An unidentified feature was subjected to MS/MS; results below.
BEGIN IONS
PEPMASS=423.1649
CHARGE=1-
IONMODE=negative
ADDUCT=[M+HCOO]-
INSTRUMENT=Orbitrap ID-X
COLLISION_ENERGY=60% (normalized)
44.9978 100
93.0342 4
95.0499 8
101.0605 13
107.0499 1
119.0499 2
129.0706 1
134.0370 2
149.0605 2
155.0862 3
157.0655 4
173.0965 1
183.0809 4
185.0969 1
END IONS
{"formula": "C20H26O7", "smiles": "CC(CC)C(=O)OC1C(O)C(C=O)=CCCC(CO)=CC2OC(=O)C(=C)C21"}
